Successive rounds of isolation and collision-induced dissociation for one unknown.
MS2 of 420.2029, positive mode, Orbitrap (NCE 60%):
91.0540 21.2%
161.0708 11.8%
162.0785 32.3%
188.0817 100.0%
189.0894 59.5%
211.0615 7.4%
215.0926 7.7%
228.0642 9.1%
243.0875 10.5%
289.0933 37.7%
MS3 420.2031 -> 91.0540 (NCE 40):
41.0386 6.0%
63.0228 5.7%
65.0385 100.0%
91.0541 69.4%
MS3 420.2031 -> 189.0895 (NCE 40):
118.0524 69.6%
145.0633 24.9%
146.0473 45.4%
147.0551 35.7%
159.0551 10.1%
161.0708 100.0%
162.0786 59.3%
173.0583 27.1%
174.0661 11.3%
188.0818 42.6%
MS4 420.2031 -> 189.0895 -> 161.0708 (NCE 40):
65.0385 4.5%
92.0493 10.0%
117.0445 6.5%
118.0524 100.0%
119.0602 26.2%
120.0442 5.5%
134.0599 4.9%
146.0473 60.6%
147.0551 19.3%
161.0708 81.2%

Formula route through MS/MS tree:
C23H26N5O3+ -(C16H19N5O3)-> C7H7+
Question: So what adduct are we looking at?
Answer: [M+H]+
Question: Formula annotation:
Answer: C23H25N5O3
Question: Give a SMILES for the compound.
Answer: COc1ccc(N2CCn3c2nnc(C(=O)NC(C)CCc2ccccc2)c3=O)cc1
